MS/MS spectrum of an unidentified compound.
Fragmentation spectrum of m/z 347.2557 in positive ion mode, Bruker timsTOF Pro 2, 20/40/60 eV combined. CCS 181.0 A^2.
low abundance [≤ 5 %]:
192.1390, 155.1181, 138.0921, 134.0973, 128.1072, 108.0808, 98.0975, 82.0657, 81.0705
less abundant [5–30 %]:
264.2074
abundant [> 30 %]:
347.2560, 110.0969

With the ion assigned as [M+H]+, the free molecule has mass 347.2557 - 1.0073 = 346.2484.
Of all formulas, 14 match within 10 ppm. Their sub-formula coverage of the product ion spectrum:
C18H30N6O +0.9 ppm, 100%
C15H31FN6O2 -2.4 ppm, 73%
C16H35N4O2P -3.9 ppm, 73%
C15H34N6OS -8.8 ppm, 73%
Since C18H30N6O explains more fragment intensity than any rival, it was chosen (+0.9 ppm, RDBE 7).
Interpretation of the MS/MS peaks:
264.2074 C15H26N3O+, loss of C3H5N3
192.1390 C12H18NO+, loss of C6H13N5
155.1181 C8H15N2O+, loss of C10H16N4
138.0921 C8H12NO+, loss of C10H19N5
110.0969 C7H12N+, loss of C11H19N5O
81.0705 C6H9+, loss of C12H22N6O
Portions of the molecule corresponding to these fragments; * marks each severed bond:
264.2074 *CN1CC(NC(=O)C23CCCN(CC2)C3)CCC1C
155.1181 *NC(=O)C12CCCN(CC1)C2
138.0921 *C(=O)C12CCCN(CC1)C2
110.0969 *C12CCCN(CC1)C2
Record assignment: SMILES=CC1CCC(NC(=O)C23CCCN(CC2)C3)CN1Cc1cnnn1C; formula=C18H30N6O
